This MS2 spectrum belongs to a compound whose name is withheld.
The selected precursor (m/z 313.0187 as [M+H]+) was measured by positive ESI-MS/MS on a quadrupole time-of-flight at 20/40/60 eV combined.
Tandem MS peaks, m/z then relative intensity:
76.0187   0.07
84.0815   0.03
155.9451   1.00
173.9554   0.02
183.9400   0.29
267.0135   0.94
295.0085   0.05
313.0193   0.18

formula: C12H13BrN2O3
name: (2R)-1-(5-bromopyridine-2-carbonyl)piperidine-2-carboxylic acid
smiles: O=C(O)C1CCCCN1C(=O)c1ccc(Br)cn1
